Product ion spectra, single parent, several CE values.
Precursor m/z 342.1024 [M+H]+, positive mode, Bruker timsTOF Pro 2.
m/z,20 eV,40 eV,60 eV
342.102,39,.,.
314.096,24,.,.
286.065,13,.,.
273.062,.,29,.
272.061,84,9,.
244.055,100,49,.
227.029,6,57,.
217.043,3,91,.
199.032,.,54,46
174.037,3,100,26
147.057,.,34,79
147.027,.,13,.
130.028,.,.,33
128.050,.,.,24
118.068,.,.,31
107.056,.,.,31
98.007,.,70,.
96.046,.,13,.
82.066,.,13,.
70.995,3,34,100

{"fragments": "272.061 C12H10N5OS+", "formula": "C16H15N5O2S", "smiles": "NC(=O)c1cccc(-c2nc(-c3cn(C4CCC4O)nn3)cs2)c1"}
